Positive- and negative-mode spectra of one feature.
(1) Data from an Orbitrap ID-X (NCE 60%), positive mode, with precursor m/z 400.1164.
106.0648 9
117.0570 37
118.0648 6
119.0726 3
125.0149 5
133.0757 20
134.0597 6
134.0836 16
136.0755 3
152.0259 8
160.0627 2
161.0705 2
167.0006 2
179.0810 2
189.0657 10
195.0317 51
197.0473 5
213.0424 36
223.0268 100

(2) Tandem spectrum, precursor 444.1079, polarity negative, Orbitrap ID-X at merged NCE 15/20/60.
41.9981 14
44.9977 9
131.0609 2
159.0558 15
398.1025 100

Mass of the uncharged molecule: 399.1091 from 400.1164 as [M+H]+, 399.1097 from 444.1079 as [M+HCOO]-.
Q: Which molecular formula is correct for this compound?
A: C19H18ClN5O3
Q: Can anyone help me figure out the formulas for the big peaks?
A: from the [M+H]+ precursor, 223.0268 C10H8ClN2O2+, 195.0317 C9H8ClN2O+, 134.0836 C8H10N2+, 133.0757 C8H9N2+, 117.0570 C8H7N+
Q: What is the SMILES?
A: NC(=O)N1CCc2cc(NC(=O)c3cc(N4CCNC4=O)ccc3Cl)ccc21
